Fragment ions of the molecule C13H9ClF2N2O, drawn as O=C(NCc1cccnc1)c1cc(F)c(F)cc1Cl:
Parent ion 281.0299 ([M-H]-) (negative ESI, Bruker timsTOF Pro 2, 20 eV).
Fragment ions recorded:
105.046 : 0.23 C6H5N2- / 133.039 : 0.18 C7H5N2O- / 146.982 : 1.00 C6H2ClF2-
Ion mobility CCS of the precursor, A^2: 157.9
